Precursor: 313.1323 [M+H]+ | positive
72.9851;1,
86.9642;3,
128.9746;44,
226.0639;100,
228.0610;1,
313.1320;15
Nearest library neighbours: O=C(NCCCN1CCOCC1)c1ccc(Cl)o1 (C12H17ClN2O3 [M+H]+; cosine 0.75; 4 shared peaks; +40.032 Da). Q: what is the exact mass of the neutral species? 312.1241. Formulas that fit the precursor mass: C10H18F2N4O5 (+1.6 ppm), C13H26ClO4P (-2.2 ppm), C15H21ClN2O3 (+3.1 ppm), C9H19F2N6O2P (-8.0 ppm); 43 CHNOPSFCl formulas within 10 ppm. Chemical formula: C15H21ClN2O3. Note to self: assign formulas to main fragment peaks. 226.0639 C11H13ClNO2+, 128.9746 C5H2ClO2+. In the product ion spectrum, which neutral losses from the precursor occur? C4H9NO (morpholine) to 226.0639. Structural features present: amide; tertiary amine; piperidine; morpholine; furan; aryl chloride. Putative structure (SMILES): O=C(c1ccoc1Cl)N1CCCCC1CN1CCOCC1. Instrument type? Bruker timsTOF Pro 2. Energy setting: 20/40/60 eV combined.
